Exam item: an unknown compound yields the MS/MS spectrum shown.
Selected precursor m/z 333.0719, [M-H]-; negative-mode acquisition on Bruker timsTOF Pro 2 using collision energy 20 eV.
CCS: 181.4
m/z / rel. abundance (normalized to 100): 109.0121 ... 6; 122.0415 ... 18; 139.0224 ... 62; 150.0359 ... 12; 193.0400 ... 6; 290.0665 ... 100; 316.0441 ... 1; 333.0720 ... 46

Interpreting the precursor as [M-H]- gives M = 333.0719 + 1.0073, i.e. 334.0792 Da.
Of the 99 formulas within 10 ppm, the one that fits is C16H15FN2O3S (+1.3 ppm, RDBE 10).
Annotated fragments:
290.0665 C15H13FNO2S-, loss of isocyanic acid (CHNO)
150.0359 C8H5FNO-, loss of C8H9NO2S
139.0224 C7H7OS-, loss of C9H7FN2O2
122.0415 C7H5FN-, loss of C9H9NO3S
109.0121 C6H5S-, loss of C10H9FN2O3
Putative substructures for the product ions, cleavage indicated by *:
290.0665 *C(NC(=O)c1cc2c(s1)CCOC2)c1ccc(F)cc1
150.0359 *C(C(N)=O)c1ccc(F)cc1
139.0224 *c1cc2c(s1)CCOC2
122.0415 *NC(*)c1ccc(F)cc1
The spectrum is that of 2-(4-fluorophenyl)-2-({4H,6H,7H-thieno[3,2-c]pyran-2-yl}formamido)acetamide, C16H15FN2O3S, SMILES NC(=O)C(NC(=O)c1cc2c(s1)CCOC2)c1ccc(F)cc1.
